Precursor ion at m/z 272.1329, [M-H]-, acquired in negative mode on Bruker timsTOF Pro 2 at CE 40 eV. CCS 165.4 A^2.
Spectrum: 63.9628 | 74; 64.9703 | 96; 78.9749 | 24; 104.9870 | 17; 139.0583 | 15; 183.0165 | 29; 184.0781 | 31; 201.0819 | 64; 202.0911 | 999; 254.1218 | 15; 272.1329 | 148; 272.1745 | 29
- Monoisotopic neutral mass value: 273.1399
- Determine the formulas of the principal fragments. 202.0911 C9H16NO2S-; 201.0819 C9H15NO2S-; 64.9703 HO2S-; 63.9628 O2S-
- Which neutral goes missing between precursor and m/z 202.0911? C4H6O
- Based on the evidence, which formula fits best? C13H23NO3S
- Functional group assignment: sulfonamide
- Structural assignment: C1CC2CCC(NS(=O)(=O)C3CCOC3)CC2C1
